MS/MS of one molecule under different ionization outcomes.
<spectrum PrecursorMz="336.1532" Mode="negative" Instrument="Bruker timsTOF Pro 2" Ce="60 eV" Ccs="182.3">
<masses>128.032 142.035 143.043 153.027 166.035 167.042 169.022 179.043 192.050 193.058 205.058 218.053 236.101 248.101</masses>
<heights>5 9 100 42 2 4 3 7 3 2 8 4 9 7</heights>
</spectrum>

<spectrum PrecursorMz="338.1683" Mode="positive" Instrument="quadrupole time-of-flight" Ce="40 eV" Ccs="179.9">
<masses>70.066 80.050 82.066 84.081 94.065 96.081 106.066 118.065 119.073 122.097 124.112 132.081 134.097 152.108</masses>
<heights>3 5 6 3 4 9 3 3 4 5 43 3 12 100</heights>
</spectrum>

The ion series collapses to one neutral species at 337.1605 from 336.1532 as [M-H]-; 337.1610 from 338.1683 as [M+H]+.
Formula	C17H21F2N3O2
Fragments	from the [M+H]+ precursor, 152.108 C9H14NO+, 134.097 C9H12N+, 124.112 C8H14N+, 96.081 C6H10N+, 82.066 C5H8N+
Smiles	C1CN(C2CC2)CCC1C(=O)Nc1cc(F)c(F)cc1NC(C)=O
